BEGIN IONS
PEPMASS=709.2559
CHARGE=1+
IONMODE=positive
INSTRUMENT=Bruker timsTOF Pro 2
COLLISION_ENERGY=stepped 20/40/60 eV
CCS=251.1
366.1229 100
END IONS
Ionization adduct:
[2M+Na]+
Best-fit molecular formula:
C18H18FN3O3
Give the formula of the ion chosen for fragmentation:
C36H36F2N6NaO6+
